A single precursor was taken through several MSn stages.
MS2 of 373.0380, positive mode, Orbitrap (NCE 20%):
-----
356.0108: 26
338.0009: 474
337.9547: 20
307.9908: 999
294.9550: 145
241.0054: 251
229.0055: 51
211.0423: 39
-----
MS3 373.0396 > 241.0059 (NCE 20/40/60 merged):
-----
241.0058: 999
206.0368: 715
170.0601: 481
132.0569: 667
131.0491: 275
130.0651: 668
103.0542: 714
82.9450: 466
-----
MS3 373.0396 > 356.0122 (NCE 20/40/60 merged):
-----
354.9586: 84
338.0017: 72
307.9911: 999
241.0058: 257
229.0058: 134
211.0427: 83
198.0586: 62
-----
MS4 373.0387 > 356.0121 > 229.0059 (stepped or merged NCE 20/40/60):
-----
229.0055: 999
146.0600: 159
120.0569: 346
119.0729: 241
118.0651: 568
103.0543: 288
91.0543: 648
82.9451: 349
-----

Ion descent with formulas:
C12H19Cl2N2O5S+ -(H3N)-> C12H16Cl2NO5S+ -(C2H7O4S)-> C10H9Cl2NO+
Which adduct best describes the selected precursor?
[M+NH4]+
MolecularFormula:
C12H15Cl2NO5S
So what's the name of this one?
thiamphenicol
Q: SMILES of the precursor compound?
CS(=O)(=O)c1ccc(C(O)C(CO)NC(=O)C(Cl)Cl)cc1
